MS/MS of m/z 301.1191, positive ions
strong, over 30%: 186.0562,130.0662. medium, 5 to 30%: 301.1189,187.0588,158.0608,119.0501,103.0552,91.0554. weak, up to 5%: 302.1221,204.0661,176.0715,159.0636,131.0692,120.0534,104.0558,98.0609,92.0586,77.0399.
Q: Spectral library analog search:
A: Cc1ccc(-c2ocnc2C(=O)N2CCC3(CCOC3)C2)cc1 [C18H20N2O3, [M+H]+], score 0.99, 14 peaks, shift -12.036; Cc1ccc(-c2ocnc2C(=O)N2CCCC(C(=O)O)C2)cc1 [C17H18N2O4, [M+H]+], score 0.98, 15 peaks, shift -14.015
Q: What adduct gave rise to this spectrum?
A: [M+H]+
Q: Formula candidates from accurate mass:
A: C9H22ClN4O3P (+0.1 ppm), C16H16N2O4 (+2.7 ppm), C17H17FN2S (+7.2 ppm); 41 CHNOPSFCl formulas within 10 ppm
Q: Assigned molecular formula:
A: C16H16N2O4
Q: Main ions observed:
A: 186.0562 C11H8NO2+; 158.0608 C10H8NO+; 130.0662 C9H8N+; 91.0554 C7H7+; 77.0399 C6H5+
Q: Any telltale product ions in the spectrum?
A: 77.0399 = phenyl
Q: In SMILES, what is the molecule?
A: C(=O)(c1ncoc1-c1ccc(C)cc1)N1CCC(C(=O)O)C1
Q: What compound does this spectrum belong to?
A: 1-[5-(4-methylphenyl)-1,3-oxazole-4-carbonyl]pyrrolidine-3-carboxylic acid
Q: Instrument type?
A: Bruker timsTOF Pro 2
Q: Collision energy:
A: 20/40/60 eV combined
Q: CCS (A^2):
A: 166.4
